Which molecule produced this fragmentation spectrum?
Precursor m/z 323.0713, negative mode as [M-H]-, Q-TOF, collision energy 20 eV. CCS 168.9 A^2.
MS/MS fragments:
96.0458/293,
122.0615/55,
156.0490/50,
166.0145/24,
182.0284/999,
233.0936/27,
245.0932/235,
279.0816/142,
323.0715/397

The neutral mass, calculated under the [M-H]- assumption, is 323.0713 + 1.0073 = 324.0786 Da.
A 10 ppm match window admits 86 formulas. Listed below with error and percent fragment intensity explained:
C12H10F2N6O3 +1.0 ppm, 82%
C11H17FN2O6S -1.7 ppm, 77%
C14H16N2O5S +1.8 ppm, 99%
C12H18F2N2O2S2 +2.5 ppm, 100%
C9H11F3N6O4 -2.5 ppm, 75%
Rather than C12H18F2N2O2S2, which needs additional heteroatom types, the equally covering C14H16N2O5S is selected (+1.8 ppm, RDBE 8).
Going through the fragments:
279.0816 C13H15N2O3S-, loss of carbon dioxide (CO2)
245.0932 C13H13N2O3-, loss of CH2O2S
182.0284 C8H8NO2S-, loss of C6H7NO3
156.0490 C7H10NOS-, loss of C7H5NO4
122.0615 C7H8NO-, loss of C7H7NO4S
96.0458 C5H6NO-, loss of C9H9NO4S
Cleavage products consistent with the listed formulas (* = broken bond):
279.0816 *c1ccc(CNC(=O)C2CSC3(C)CCC(=O)N23)o1
182.0284 *C(=O)C1CSC2(C)CCC(=O)N12
156.0490 *C1CSC2(C)CCC(=O)N12
Conclusion: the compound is CC12CCC(=O)N1C(C(=O)NCc1ccc(C(=O)O)o1)CS2, formula C14H16N2O5S.
